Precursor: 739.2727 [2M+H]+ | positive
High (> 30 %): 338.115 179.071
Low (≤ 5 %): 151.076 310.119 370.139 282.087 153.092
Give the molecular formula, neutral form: C19H19N3O5
What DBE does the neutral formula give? 12
Tentative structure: COC(=O)c1n[nH]c2ccc(NC(=O)c3cc(OC)c(C)c(OC)c3)cc12
Instrument: Bruker timsTOF Pro 2
Collision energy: 60 eV
Collision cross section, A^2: 270.7
